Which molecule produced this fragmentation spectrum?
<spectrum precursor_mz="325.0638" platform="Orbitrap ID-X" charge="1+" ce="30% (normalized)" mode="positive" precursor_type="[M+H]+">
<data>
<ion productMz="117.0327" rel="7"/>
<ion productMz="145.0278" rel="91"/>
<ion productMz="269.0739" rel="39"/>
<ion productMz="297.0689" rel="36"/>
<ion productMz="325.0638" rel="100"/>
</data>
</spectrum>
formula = C17H12N2O3S
smiles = COc1ccc2c(c1)sc1nc(O)c(-c3ccccc3)c(=O)n12
